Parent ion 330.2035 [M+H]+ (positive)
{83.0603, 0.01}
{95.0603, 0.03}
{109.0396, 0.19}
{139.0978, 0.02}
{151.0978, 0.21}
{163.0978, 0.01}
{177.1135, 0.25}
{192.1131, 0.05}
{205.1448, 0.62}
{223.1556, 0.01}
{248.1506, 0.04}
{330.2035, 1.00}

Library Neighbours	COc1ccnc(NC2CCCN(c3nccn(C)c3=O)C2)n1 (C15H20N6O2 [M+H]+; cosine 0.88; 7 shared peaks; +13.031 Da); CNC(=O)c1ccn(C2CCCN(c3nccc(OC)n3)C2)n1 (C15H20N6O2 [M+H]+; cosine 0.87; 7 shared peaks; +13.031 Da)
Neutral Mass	329.1964
Formula	C16H23N7O
Smiles	CN(C)c1cc(N2CCCC(NC(=O)c3ccnn3C)C2)ncn1
Name	N-{1-[6-(DIMETHYLAMINO)PYRIMIDIN-4-YL]PIPERIDIN-3-YL}-1-METHYL-1H-PYRAZOLE-5-CARBOXAMIDE
Instrument	Orbitrap ID-X
Collision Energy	merged NCE 15/20/45/60
